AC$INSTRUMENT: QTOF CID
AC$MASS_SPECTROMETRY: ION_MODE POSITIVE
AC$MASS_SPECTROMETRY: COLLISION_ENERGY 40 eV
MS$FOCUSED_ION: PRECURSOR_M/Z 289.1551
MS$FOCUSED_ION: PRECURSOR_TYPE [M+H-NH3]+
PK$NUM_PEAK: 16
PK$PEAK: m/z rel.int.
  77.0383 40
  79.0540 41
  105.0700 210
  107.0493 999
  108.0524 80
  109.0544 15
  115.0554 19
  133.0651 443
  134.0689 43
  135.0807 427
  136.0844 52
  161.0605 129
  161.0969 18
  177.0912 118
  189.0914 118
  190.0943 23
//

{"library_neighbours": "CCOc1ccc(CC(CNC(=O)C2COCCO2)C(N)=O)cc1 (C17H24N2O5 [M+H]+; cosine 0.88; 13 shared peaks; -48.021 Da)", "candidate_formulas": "C16H23N3O3 (+1.4 ppm), C11H23F4N3O2 (+5.7 ppm), C16H23F4N (-7.5 ppm); 15 CHNOPSFCl formulas within 10 ppm", "formula": "C16H23N3O3", "fragments": "135.0807 C9H11O+; 133.0651 C9H9O+; 107.0493 C7H7O+", "smiles": "CCOc1ccc(CC(CNC(=O)NC2CC2)C(N)=O)cc1"}
